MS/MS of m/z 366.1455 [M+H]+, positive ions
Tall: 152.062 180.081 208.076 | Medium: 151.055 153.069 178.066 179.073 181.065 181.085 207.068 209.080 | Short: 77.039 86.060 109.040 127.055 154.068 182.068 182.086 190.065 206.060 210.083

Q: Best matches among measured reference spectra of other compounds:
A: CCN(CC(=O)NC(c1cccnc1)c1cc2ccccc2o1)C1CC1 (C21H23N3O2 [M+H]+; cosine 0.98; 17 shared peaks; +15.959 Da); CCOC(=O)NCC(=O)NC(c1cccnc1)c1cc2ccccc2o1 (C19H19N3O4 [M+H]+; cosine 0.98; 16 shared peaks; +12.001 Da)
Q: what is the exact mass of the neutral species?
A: 365.1376
Q: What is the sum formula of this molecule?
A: C20H19N3O4
Q: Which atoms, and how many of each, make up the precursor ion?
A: C20H20N3O4+
Q: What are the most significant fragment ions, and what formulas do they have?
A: 208.076 C14H10NO+, 207.068 C14H9NO+, 180.081 C13H10N+, 179.073 C13H9N+, 178.066 C13H8N+
Q: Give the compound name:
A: N-[(1-benzofuran-2-yl)(pyridin-3-yl)methyl]-2-(3-oxomorpholin-4-yl)acetamide
Q: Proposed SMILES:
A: O=C(CN1CCOCC1=O)NC(c1cccnc1)c1cc2ccccc2o1
Q: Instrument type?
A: Bruker timsTOF Pro 2
Q: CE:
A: 60 eV
Q: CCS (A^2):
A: 191.7
